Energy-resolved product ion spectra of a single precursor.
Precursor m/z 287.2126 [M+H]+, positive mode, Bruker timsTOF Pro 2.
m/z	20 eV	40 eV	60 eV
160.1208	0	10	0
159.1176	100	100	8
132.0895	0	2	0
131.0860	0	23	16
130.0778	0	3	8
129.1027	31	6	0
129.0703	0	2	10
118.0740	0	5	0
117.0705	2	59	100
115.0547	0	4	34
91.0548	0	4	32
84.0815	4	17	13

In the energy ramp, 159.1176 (C12H15+) starts as the base peak and 117.0705 (C9H9+) ends as it.
fragments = 159.1176 C12H15+; 131.0860 C10H11+; 129.1027 C6H13N2O+; 129.0703 C10H9+; 117.0705 C9H9+; 115.0547 C9H7+; 91.0548 C7H7+; 84.0815 C5H10N+
formula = C18H26N2O
smiles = CC(NC1CCCCNC1=O)c1ccc2c(c1)CCCC2
